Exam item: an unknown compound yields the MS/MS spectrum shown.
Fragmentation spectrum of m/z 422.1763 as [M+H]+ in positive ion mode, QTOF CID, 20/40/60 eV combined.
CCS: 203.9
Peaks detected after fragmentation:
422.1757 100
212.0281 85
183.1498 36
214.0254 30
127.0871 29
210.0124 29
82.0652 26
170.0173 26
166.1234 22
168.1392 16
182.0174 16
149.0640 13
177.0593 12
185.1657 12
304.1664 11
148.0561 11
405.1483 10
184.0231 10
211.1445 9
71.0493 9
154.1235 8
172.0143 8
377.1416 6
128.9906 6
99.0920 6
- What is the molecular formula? C20H25ClFN5O2
- Best-matching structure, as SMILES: Cc1c(C(=O)N2CCC(C3OCCCC3N)CC2)nnn1-c1ccc(F)c(Cl)c1
